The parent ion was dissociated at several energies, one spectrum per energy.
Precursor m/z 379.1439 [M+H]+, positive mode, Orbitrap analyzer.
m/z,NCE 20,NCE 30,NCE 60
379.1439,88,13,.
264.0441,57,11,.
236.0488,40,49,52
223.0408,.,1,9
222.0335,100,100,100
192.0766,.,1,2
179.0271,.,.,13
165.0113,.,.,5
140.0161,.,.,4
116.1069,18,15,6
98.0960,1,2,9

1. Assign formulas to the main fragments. 264.0441 C11H10N3O3S+, 236.0488 C10H10N3O2S+, 116.1069 C6H14NO+
2. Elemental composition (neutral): C17H22N4O4S
3. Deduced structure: CC1CN(C(=O)CSc2ccnc3c2c(=O)n(C)c(=O)n3C)CC(C)O1
